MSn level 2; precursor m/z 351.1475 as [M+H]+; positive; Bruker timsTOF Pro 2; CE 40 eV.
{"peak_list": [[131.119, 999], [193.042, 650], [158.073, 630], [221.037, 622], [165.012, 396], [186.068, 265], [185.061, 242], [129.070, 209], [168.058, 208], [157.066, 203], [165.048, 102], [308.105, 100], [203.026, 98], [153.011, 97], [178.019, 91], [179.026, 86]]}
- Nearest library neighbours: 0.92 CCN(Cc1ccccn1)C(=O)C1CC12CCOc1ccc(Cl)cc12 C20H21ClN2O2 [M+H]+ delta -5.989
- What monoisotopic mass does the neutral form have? 350.1397
- Which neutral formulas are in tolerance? C18H23ClN2O3 (+1.4 ppm), C13H24Cl2N6O (+3.9 ppm), C11H20ClFN8O2 (+5.8 ppm); 71 CHNOPSFCl formulas within 10 ppm
- Elemental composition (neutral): C18H23ClN2O3
- Fragment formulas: 221.037 C12H10ClO2+; 193.042 C11H10ClO+; 185.061 C12H9O2+; 165.048 C10H10Cl+; 165.012 C9H6ClO+; 157.066 C11H9O+; 131.119 C6H15N2O+; 129.070 C10H9+
- Which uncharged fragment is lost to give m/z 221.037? C6H14N2O
- What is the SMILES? O=C(C1CC12CCOc1ccc(Cl)cc12)N1CCN(CCO)CC1
